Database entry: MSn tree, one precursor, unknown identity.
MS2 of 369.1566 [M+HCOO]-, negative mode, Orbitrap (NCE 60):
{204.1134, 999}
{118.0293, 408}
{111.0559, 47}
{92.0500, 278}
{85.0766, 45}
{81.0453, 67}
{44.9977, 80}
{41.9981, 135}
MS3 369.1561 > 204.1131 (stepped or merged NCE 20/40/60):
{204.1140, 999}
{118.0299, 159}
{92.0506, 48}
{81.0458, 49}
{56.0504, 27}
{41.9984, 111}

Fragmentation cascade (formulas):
C19H21N4O4- -(C8H7NO3)-> C11H14N3O-
FORMULA: C18H20N4O2
SMILES: O=C(Nc1ccccc1)N1CCN(C(=O)Nc2ccccc2)CC1
NAME: 1,4-Piperazinedicarboxanilide
